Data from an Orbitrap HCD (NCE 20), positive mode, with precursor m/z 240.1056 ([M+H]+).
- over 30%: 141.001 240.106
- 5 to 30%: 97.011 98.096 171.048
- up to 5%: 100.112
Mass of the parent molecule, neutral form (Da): 239.0980
Composition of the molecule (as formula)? C12H17NO2S
Structure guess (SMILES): CC1CCCN(Cc2ccc(C(=O)O)s2)C1
